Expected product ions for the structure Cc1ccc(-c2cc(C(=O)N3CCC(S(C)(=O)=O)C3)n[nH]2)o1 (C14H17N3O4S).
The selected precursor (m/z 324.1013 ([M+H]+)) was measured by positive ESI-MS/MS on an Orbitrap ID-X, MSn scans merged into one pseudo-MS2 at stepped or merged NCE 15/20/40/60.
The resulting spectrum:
43.018: 6
65.038: 16
70.065: 3
91.054: 14
105.045: 7
119.049: 49
120.044: 62
133.040: 4
150.058: 13
175.050: 19
193.061: 94
324.101: 100
